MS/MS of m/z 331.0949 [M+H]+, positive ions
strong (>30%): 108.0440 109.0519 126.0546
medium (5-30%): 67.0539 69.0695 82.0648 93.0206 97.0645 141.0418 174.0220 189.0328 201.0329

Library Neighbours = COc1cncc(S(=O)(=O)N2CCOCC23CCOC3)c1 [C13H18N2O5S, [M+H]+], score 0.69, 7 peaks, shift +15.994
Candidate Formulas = C8H19ClN6O4S (-0.2 ppm), C11H20F2N2O3S2 (-2.2 ppm), C13H18N2O6S (-2.8 ppm), C13H24ClFO2S2 (-4.3 ppm); 44 CHNOPSFCl formulas within 5 ppm
Formula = C13H18N2O6S
Groups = carboxylic acid, methoxy, sulfonamide, pyridine
Smiles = c1ncc(S(=O)(=O)NCC2(C(=O)O)CCOCC2)cc1OC
Instrument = Orbitrap ID-X
Collision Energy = 60% (normalized)
